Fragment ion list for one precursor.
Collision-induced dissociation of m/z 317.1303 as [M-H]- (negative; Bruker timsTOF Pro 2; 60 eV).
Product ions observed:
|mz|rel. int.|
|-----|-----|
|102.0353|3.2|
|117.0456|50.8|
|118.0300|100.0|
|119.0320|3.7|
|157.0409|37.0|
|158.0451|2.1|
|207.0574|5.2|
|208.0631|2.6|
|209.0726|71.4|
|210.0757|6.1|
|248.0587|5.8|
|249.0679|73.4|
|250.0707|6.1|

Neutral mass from [M-H]-: 317.1303 + 1.0073 = 318.1376 Da.
Accurate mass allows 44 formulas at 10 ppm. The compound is C20H18N2O2 (+2.4 ppm, 13 rings plus double bonds).
Given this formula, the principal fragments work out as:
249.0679 C15H9N2O2-, loss of C5H8
209.0726 C13H9N2O-, loss of C7H8O
207.0574 C13H7N2O-, loss of C7H10O
118.0300 C7H4NO-, loss of C13H13NO
102.0353 C7H4N-, loss of C13H13NO2
Possible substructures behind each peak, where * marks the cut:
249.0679 *CC(=O)Nc1ccc(-c2nc3ccccc3o2)cc1
209.0726 *Nc1ccc(-c2nc3ccccc3o2)cc1
207.0574 *Nc1ccc(-c2nc3ccccc3o2)cc1
118.0300 *c1nc2ccccc2o1
Compound: N-[4-(1,3-benzoxazol-2-yl)phenyl]-2-(cyclopent-2-en-1-yl)acetamide. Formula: C20H18N2O2. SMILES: O=C(CC1C=CCC1)Nc1ccc(-c2nc3ccccc3o2)cc1.
